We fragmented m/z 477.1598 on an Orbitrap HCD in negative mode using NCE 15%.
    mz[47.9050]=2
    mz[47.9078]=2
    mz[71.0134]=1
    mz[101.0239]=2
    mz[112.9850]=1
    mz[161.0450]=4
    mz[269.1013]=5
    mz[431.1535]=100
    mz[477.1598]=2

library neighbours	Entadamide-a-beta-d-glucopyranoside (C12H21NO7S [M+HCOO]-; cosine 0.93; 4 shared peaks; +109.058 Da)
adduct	[M+HCOO]-
formula	C19H28O11
fragments	431.1535 C19H27O11-, 269.1013 C13H17O6-, 161.0450 C6H9O5-
class	Carbohydrates and carbohydrate conjugates
smiles	OCC1OC(OCC2OC(OCc3ccccc3)C(O)C(O)C2O)C(O)C(O)C1O
name	Benzyl gentiobioside
main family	Rosaceae
